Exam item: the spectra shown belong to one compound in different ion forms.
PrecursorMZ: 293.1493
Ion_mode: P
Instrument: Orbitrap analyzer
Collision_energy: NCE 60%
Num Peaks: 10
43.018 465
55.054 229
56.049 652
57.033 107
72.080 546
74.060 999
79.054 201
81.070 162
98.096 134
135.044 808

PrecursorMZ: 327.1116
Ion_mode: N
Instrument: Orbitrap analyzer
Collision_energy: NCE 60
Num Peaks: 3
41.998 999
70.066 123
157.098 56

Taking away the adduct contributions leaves 292.1420 from 293.1493 as [M+H]+; 292.1422 from 327.1116 as [M+Cl]-.
1. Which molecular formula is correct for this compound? C15H20N2O4
2. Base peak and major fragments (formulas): from the [M+H]+ precursor, 135.044 C8H7O2+, 74.060 C3H8NO+, 72.080 C4H10N+, 56.049 C3H6N+, 43.018 C2H3O+
3. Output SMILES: CC1CC(NC(=O)NCc2cccc(C(=O)O)c2)C(C)O1
